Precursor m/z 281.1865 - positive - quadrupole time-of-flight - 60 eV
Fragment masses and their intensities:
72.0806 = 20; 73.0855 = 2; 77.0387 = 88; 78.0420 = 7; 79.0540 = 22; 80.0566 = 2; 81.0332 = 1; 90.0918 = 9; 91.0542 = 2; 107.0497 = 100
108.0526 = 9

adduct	[M+H]+
neutral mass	280.1787
precursor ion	C15H25N2O3+
fragments	107.0497 C7H7O+; 79.0540 C6H7+; 77.0387 C6H5+
diagnostic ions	77.0387 = phenyl
formula	C15H24N2O3
rdbe	5
groups	alcohol, urea, benzene ring
smiles	CC(C)Oc1cccc(CNC(=O)N(C)C(C)CO)c1
